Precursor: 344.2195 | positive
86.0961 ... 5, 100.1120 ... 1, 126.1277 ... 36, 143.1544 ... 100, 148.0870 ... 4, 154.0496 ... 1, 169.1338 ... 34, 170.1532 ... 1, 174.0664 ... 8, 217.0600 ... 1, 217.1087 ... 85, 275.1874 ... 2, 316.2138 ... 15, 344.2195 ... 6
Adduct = [M+H]+
Candidate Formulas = C17H25N7O (+0.5 ppm), C15H30N5O2P (-4.3 ppm), C16H29N3O5 (+4.4 ppm); 11 CHNOPSFCl formulas within 5 ppm
Formula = C17H25N7O
Rdbe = 9
Smiles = Cc1nnnn1-c1cccc(NC(=O)NCCN2CCC(C)CC2)c1
Instrument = Orbitrap ID-X
Collision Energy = NCE 20
